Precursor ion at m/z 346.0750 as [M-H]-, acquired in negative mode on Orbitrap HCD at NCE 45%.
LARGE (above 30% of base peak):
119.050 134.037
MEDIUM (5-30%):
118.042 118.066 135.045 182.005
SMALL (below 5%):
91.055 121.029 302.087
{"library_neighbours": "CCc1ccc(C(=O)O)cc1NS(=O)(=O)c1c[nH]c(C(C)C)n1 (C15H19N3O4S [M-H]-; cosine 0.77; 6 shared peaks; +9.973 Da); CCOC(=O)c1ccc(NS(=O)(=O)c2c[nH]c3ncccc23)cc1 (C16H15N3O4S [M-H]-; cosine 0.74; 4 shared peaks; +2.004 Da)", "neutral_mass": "347.0827", "candidate_formulas": "C15H19F2NO2S2 (-0.7 ppm), C17H17NO5S (-1.3 ppm), C14H15F2NO7 (+1.8 ppm), C9H16ClF2N5O5 (+4.2 ppm); 44 CHNOPSFCl formulas within 5 ppm", "formula": "C17H17NO5S", "fragments": "135.045 C8H7O2-; 134.037 C8H6O2-; 119.050 C8H7O-", "smiles": "O=C(O)c1cccc(CCNS(=O)(=O)c2ccc3c(c2)CCO3)c1"}
